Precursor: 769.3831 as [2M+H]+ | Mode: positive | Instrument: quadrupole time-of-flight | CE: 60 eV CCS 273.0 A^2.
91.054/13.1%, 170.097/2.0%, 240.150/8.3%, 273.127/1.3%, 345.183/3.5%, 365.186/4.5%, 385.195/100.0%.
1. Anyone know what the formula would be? C20H22F2N6
2. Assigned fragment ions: 385.195 C20H23F2N6+, 91.054 C7H7+
3. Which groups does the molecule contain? tertiary amine; benzene ring; piperidine; pyrrolidine
4. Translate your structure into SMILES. FC(F)c1nnc2ccc(N3CC4CCN(Cc5ccccc5)CC4C3)nn12
